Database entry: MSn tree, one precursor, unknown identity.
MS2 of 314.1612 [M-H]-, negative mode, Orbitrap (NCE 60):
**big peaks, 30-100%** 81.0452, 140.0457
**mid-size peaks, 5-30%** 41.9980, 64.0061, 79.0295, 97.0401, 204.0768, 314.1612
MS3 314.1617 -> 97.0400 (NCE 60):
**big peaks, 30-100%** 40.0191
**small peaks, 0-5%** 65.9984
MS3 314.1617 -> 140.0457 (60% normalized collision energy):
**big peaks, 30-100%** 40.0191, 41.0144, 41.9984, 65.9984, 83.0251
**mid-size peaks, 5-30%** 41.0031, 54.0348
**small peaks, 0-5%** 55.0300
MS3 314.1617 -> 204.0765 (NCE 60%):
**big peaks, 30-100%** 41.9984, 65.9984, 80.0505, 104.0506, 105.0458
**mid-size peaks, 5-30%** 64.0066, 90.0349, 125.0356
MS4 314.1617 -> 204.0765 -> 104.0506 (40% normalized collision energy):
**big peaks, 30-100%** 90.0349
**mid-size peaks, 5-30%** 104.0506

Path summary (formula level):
C16H20N5O2- -(C12H15N3O)-> C4H5N2O-
C16H20N5O2- -(C11H14N2)-> C5H6N3O2-
C16H20N5O2- -(C6H10N2)-> C10H10N3O2- -(C3H4N2O2)-> C7H6N-
Chemical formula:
C16H21N5O2
Translate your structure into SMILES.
Cc1cnn(C2CC3CCC(C2)N3c2cc(=O)n(C)c(=O)[nH]2)c1
